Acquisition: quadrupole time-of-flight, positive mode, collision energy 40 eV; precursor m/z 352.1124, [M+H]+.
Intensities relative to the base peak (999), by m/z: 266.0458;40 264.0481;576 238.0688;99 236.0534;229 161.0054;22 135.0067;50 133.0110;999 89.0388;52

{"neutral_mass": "351.1041", "fragments": "264.0481 C16H10NOS+; 238.0688 C15H12NS+; 236.0534 C15H10NS+", "formula": "C19H17N3O2S", "rdbe": "13", "groups": "amide; benzene ring; thiazole", "smiles": "CN(CC(N)=O)C(=O)c1sc(-c2ccccc2)nc1-c1ccccc1", "name": "2-[1-(2,4-diphenyl-1,3-thiazol-5-yl)-N-methylformamido]acetamide"}
